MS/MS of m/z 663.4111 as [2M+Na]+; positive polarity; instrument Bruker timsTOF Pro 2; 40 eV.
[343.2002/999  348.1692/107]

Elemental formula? C18H28N2O3.
